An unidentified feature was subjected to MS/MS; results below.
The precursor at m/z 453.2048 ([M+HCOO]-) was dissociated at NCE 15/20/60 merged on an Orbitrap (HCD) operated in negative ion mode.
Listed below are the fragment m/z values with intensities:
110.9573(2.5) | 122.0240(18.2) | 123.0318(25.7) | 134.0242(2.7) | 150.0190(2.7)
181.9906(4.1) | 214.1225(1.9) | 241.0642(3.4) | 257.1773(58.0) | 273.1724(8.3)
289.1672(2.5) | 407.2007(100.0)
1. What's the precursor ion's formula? C22H33N2O6S-
2. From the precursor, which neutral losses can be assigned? CH2O2 (formic acid from the adduct) to 407.2007
3. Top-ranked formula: C21H32N2O4S
4. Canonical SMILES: CCCCC1CCC(C(=O)Nc2ccc(S(=O)(=O)N3CCOCC3)cc2)CC1
